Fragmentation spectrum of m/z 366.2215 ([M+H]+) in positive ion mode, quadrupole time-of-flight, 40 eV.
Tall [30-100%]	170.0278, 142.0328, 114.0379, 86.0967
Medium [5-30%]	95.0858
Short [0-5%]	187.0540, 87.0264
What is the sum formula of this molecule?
C19H31N3O2S
Functional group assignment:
amide; tertiary amine; piperidine; thiazole
Structure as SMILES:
Cc1sc(=O)n(CC(=O)NCC2(N3CCCCC3)CCCCC2)c1C
So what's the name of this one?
2-(4,5-dimethyl-2-oxo-2,3-dihydro-1,3-thiazol-3-yl)-N-{[1-(piperidin-1-yl)cyclohexyl]methyl}acetamide
